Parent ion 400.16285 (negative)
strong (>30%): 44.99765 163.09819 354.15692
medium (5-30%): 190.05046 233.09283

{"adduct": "[M+HCOO]-", "neutral_mass": "355.1644", "formula": "C18H21N5O3", "fragments": "354.15692 C18H20N5O3-, 233.09283 C12H13N2O3-, 190.05046 C10H8NO3-", "smiles": "COc1ccccc1C(=O)NCC(=O)N1CCn2c(nnc2C2CC2)C1", "instrument": "Orbitrap ID-X", "collision_energy": "NCE 15%"}
